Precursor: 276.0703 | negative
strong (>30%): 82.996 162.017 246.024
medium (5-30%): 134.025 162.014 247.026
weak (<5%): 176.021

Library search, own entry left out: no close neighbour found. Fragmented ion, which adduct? [M-H]-. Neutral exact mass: 277.0773. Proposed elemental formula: C14H15NO3S. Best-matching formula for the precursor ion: C14H14NO3S-. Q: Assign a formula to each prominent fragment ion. 246.024 C12H8NO3S-, 82.996 C4H3S-. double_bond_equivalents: 8. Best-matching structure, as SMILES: COc1cc(C)c(NC(=O)c2cccs2)cc1OC. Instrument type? Bruker timsTOF Pro 2. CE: 40 eV. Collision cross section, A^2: 165.4.
